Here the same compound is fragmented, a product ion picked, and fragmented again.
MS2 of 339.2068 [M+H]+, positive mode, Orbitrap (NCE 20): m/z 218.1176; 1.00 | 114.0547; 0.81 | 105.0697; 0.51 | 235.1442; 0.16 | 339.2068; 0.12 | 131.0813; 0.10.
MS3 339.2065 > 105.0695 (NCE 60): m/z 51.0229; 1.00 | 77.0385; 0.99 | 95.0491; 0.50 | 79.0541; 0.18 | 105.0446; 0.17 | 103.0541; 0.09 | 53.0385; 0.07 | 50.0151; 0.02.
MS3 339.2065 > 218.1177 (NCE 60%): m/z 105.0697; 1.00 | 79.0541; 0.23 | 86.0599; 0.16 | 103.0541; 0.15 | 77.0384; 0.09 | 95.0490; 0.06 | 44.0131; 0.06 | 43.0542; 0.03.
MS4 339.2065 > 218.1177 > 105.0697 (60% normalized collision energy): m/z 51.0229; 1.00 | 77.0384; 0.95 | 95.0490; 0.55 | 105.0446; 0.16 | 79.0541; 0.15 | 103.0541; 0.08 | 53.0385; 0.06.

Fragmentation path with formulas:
C21H27N2O2+ -(C13H18N2O2)-> C8H9+
C21H27N2O2+ -(C8H11N)-> C13H16NO2+ -(C5H7NO2)-> C8H9+
Question: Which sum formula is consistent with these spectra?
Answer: C21H26N2O2
Question: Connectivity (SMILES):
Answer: CC(NC(=O)CCCC(=O)NC(C)c1ccccc1)c1ccccc1
Question: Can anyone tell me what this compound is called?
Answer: N,N'-bis(1-phenylethyl)pentanediamide
